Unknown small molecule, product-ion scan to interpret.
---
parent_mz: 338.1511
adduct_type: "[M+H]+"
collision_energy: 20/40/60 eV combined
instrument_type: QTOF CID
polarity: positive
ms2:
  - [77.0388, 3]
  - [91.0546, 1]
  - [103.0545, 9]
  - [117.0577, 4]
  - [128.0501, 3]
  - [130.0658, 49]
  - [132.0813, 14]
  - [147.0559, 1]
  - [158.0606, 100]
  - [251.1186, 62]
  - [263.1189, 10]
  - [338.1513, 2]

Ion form [M+H]+; neutral M computed as 338.1511 - 1.0073 = 337.1438.
Tolerance 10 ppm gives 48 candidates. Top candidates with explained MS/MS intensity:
C19H19N3O3 +3.5 ppm, 100%
C9H17F2N9O3 +4.7 ppm, 79%
C13H20N7O2P +6.6 ppm, 100%
C14H17F2N7O -7.2 ppm, 100%
Candidate C19H19N3O3 preferred (+3.5 ppm, RDBE 12); candidates such as C13H20N7O2P achieve the same coverage only with more heteroatom kinds.
Working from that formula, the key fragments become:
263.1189 C17H15N2O+, loss of C2H5NO2
251.1186 C16H15N2O+, loss of C3H5NO2
158.0606 C10H8NO+, loss of C9H12N2O2
132.0813 C9H10N+, loss of C10H10N2O3
130.0658 C9H8N+, loss of C10H12N2O3
128.0501 C9H6N+, loss of C10H14N2O3
117.0577 C8H7N+, loss of C11H13N2O3
77.0388 C6H5+, loss of C13H15N3O3; phenyl
Pretty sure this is COC(=O)NCc1ccc(NC(=O)c2cccc3c2ccn3C)cc1 - formula checks out as C19H19N3O3.
